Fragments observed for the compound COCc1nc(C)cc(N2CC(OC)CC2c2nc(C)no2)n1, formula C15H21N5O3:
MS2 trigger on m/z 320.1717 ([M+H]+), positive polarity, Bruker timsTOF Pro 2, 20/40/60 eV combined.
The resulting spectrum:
131.0613 | 6%; 148.0741 | 5%; 172.0877 | 19%; 173.0949 | 11%; 174.1028 | 5%; 204.1139 | 21%; 236.1402 | 44%; 320.1737 | 100%
